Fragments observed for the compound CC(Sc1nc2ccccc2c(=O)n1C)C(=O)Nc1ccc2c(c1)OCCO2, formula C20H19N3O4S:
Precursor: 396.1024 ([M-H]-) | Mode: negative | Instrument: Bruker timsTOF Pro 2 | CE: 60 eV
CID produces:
'191.0285': 100 C9H7N2OS-,
'134.0066': 17,
'175.0520': 9,
'280.0721': 6,
'252.0772': 4,
'192.0358': 3,
'210.0698': 3,
'280.0764': 2
Ion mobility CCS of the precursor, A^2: 204.3
